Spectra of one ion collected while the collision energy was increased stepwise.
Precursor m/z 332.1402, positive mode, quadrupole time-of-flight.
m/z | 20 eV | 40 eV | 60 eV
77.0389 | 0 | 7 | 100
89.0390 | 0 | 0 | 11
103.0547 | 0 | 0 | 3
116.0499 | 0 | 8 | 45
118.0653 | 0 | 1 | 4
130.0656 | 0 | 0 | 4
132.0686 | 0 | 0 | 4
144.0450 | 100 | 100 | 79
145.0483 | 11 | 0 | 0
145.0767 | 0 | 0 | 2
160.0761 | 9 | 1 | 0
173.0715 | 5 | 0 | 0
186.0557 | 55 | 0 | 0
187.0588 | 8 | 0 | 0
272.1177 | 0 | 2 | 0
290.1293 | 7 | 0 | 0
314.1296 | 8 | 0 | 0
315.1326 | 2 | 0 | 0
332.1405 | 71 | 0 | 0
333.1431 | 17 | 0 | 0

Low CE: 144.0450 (C9H6NO+) most intense. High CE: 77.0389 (C6H5+) most intense.
Adduct	[M+H]+
Fragments	186.0557 C11H8NO2+, 144.0450 C9H6NO+, 116.0499 C8H6N+, 77.0389 C6H5+
Formula	C20H17N3O2
Smiles	Cc1cc2cc(NC(=O)c3c(-c4ccccc4)noc3C)ccc2[nH]1
Name	5-methyl-N-(2-methyl-1H-indol-5-yl)-3-phenyl-1,2-oxazole-4-carboxamide
